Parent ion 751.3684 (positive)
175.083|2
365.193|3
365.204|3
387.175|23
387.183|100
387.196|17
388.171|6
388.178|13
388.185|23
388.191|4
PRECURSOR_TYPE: [2M+Na]+. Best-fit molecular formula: C21H24N4O2. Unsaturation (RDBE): 12. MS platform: Bruker timsTOF Pro 2. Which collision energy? 40 eV. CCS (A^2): 270.9.
